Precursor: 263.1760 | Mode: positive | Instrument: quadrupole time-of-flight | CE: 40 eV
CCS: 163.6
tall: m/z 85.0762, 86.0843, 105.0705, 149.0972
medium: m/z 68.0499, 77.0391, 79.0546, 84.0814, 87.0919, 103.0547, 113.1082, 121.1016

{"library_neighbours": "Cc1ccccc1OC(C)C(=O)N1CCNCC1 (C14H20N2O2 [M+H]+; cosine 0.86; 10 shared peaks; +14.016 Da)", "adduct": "[M+H]+", "candidate_formulas": "C8H22N8S (-0.3 ppm), C12H23FN2O3 (-2.1 ppm), C15H22N2O2 (+2.3 ppm); 7 CHNOPSFCl formulas within 10 ppm", "formula": "C15H22N2O2", "diagnostic_ions": "77.0391 = phenyl", "smiles": "Cc1ccc(OC(C)C(=O)N2CCNCC2)c(C)c1"}
